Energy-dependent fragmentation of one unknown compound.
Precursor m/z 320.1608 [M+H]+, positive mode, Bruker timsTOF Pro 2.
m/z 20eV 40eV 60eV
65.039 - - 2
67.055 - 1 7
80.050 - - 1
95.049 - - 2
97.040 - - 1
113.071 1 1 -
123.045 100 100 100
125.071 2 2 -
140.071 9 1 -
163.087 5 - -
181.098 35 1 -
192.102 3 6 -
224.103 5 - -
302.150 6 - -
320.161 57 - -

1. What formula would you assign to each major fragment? 181.098 C9H13N2O2+; 123.045 C7H7O2+
2. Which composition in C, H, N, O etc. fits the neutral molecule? C16H21N3O4
3. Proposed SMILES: O(c1cnn(CC)c1)C1COCC1NC(=O)c1cc(C)c(C)o1
4. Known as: N-[(3S,4S)-4-[(1-ethyl-1H-pyrazol-4-yl)oxy]oxolan-3-yl]-4,5-dimethylfuran-2-carboxamide
